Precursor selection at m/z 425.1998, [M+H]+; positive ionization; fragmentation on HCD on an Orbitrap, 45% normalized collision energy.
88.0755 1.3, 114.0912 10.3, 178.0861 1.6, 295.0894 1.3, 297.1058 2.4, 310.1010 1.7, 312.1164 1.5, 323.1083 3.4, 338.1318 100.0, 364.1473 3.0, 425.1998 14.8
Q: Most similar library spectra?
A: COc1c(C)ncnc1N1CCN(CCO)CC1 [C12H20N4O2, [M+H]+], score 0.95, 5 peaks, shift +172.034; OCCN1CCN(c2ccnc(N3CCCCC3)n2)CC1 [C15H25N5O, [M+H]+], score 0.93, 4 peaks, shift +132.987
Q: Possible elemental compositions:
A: C23H28N4O2S (-1.8 ppm), C20H30Cl2N6 (+3.8 ppm), C19H24N10S (+4.5 ppm), C11H25F5N10S (+4.9 ppm); 70 CHNOPSFCl formulas within 5 ppm
Q: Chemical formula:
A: C23H28N4O2S
Q: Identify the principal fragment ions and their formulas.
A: 364.1473 C21H22N3OS+, 338.1318 C19H20N3OS+, 114.0912 C6H12NO+
Q: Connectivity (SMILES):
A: COc1ccc(-c2nc(N3CCN(CCO)CC3)c3c4c(sc3n2)CCCC4)cc1
